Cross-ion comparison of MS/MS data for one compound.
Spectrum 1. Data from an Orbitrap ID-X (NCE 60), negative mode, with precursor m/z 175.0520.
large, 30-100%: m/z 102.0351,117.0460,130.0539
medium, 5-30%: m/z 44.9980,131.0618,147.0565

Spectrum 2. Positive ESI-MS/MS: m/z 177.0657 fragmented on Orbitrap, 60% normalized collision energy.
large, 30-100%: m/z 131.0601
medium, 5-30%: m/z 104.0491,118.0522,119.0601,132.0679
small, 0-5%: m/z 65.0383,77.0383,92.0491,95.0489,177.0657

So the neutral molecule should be 176.0593 from 175.0520 as [M-H]-, 176.0584 from 177.0657 as [M+H]+.
FORMULA: C9H8N2O2
FRAGMENTS: from the [M+H]+ precursor, 132.0679 C8H8N2+; 131.0601 C8H7N2+; 119.0601 C7H7N2+; 118.0522 C7H6N2+
SMILES: O=C(O)Cn1cnc2ccccc21
